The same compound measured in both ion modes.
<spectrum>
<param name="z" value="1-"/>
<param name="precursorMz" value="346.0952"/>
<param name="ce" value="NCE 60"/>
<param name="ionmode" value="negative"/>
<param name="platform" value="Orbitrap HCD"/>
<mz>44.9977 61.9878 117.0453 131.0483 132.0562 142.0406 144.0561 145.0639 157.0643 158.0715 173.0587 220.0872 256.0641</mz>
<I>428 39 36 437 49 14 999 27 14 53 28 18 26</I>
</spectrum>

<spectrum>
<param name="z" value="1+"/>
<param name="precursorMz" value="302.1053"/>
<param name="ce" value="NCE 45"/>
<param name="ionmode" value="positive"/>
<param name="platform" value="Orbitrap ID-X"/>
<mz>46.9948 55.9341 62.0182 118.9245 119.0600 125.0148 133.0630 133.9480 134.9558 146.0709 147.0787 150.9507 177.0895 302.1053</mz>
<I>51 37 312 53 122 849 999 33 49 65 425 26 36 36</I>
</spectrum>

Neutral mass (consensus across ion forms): 301.0970 from 346.0952 as [M+HCOO]-, 301.0980 from 302.1053 as [M+H]+
FORMULA: C16H16ClN3O
FRAGMENTS: from the [M+HCOO]- precursor, 158.0715 C9H8N3-, 144.0561 C8H6N3-, 132.0562 C7H6N3-, 131.0483 C7H5N3-, 117.0453 C7H5N2-
SMILES: OCCNc1nc2ccccc2n1Cc1cccc(Cl)c1
